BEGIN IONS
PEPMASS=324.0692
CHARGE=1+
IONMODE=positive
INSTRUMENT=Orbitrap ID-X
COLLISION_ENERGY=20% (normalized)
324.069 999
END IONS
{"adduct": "[M+H]+", "candidate_formulas": "C8H9ClF3N9 (-0.7 ppm), C18H13NO3S (+1.0 ppm), C6H13F4N7S2 (+2.9 ppm), C10H17N3O5S2 (+3.0 ppm), C13H14ClN5OS (+3.6 ppm); 40 CHNOPSFCl formulas within 5 ppm", "formula": "C18H13NO3S"}
